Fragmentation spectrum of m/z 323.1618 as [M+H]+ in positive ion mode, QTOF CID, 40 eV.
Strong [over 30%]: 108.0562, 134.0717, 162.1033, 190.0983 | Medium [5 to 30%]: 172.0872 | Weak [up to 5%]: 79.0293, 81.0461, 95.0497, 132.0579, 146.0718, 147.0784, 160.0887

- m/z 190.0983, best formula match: C10H12N3O+
- Elemental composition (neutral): C17H18N6O
- What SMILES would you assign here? O=C(Nc1ccc2c[nH]nc2c1)C1CCN(c2cnccn2)CC1
